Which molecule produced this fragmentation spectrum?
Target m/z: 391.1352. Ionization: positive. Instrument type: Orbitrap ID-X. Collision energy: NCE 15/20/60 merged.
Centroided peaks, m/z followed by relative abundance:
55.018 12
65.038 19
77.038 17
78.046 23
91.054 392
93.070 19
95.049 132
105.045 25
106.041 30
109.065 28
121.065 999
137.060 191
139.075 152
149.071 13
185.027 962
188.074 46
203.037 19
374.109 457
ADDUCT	[M+NH4]+
NEUTRAL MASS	373.1018
PRECURSOR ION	C16H27N2O5S2+
NEUTRAL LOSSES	H3N (ammonia from the adduct) to 374.109
FORMULA	C16H23NO5S2
RDBE	6
SMILES	c1cc(OC)cc(C)c1S(=O)(=O)N1CCCC2(CCS(=O)(=O)C2)C1
